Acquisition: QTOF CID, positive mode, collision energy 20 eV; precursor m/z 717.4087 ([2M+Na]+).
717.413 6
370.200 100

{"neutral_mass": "347.2097", "formula": "C20H29NO4", "rdbe": "7"}
